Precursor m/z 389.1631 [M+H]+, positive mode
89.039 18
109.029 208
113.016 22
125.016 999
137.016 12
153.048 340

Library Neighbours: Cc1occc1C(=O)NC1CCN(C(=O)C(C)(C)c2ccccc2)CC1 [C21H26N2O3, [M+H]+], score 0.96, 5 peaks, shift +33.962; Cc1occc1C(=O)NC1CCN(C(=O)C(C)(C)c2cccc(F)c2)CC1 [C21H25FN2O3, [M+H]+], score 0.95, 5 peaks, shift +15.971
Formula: C21H25ClN2O3
Fragments: 153.048 C9H10Cl+, 125.016 C7H6Cl+, 109.029 C6H5O2+
Name: N-{1-[2-(4-chlorophenyl)-2-methylpropanoyl]piperidin-4-yl}-2-methylfuran-3-carboxamide
Smiles: Cc1occc1C(=O)NC1CCN(C(=O)C(C)(C)c2ccc(Cl)cc2)CC1
Instrument: Bruker timsTOF Pro 2
Collision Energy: 60 eV
Ccs: 190.1
